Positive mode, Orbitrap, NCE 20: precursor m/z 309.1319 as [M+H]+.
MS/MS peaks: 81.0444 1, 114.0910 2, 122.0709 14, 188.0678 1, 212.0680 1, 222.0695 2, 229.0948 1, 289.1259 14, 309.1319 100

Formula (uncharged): C15H15F3N4
Compound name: 2-{4-[3-(trifluoromethyl)phenyl]piperazin-1-yl}pyrazine
Structure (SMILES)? FC(F)(F)c1cccc(N2CCN(c3cnccn3)CC2)c1
